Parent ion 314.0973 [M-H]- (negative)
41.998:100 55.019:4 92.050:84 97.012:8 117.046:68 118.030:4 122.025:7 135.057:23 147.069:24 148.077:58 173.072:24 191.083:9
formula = C16H17N3O2S
precursor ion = C16H16N3O2S-
fragments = 117.046 C7H5N2-; 92.050 C6H6N-; 41.998 CNO-
diagnostic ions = 41.998 = cyanate
smiles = CCC(=O)Nc1ccc(C(=O)NN=Cc2sccc2C)cc1
instrument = Orbitrap ID-X
collision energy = 60% (normalized)
